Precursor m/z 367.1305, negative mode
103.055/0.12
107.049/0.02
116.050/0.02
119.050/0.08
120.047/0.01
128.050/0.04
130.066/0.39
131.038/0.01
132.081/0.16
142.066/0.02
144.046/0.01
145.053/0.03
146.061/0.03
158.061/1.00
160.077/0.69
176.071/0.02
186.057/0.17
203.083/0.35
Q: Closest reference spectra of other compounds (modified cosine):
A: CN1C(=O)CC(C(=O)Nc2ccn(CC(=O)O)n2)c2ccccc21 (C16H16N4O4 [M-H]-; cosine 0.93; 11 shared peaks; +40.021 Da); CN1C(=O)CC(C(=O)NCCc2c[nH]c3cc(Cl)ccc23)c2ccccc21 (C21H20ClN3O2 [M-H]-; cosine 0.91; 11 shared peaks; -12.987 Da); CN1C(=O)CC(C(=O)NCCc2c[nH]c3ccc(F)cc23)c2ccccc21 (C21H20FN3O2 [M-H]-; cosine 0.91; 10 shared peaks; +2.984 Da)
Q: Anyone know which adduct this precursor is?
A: [M-H]-
Q: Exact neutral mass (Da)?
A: 368.1372
Q: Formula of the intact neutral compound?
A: C20H20N2O5
Q: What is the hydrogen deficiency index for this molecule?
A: 12
Q: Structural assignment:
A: COc1ccc(CNC(=O)C2CC(=O)N(C)c3ccccc32)cc1C(=O)O
Q: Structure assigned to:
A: 2-methoxy-5-{[(1-methyl-2-oxo-1,2,3,4-tetrahydroquinolin-4-yl)formamido]methyl}benzoic acid
Q: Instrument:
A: Bruker timsTOF Pro 2
Q: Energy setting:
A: 40 eV
Q: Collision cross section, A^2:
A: 182.6
